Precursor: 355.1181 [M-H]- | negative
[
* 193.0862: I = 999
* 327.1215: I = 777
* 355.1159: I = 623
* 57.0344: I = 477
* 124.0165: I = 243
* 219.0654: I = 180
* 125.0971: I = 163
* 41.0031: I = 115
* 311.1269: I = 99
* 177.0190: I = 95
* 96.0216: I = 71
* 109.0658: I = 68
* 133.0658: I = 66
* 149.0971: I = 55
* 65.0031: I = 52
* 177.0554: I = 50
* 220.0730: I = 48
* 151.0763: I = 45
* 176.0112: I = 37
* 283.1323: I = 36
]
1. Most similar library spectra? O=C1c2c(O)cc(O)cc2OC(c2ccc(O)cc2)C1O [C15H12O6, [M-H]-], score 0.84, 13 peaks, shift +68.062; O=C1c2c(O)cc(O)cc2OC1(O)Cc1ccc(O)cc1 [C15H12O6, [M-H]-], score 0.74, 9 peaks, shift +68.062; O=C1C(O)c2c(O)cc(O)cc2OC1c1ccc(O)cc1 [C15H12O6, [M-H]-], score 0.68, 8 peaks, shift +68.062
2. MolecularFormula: C20H20O6
3. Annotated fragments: 219.0654 C12H11O4-, 193.0862 C11H13O3-, 124.0165 C6H4O3-
4. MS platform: Orbitrap ID-X, MSn scans merged into one pseudo-MS2
5. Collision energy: NCE 20/30/40/60 merged
